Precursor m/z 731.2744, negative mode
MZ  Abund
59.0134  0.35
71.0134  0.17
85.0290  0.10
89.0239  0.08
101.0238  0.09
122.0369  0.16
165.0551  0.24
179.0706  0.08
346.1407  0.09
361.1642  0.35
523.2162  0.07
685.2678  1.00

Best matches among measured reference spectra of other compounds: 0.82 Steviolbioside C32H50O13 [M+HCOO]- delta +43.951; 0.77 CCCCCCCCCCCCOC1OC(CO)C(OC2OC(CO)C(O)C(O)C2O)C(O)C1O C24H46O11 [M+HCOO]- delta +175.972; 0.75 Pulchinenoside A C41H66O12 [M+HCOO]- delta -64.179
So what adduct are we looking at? [M+HCOO]-
Based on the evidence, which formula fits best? C32H46O16
Product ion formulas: 685.2678 C32H45O16-; 361.1642 C20H25O6-; 122.0369 C7H6O2-; 71.0134 C3H3O2-; 59.0134 C2H3O2-
Anything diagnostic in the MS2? 59.0134 = acetate or sugar cross-ring ion
What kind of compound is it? Lignan glycosides
Which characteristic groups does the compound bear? phenol, alcohol, methoxy, glycoside, benzene ring
Identify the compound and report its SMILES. OC1C(CO)OC(OCC(Cc2ccc(O)c(OC)c2)C(COC2OC(CO)C(O)C(O)C2O)Cc2ccc(O)c(OC)c2)C(O)C1O
What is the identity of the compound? Secoisolariciresinol diglucoside
What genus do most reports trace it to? Linum
Which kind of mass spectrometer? Orbitrap ID-X
CE: merged NCE 15/20/60
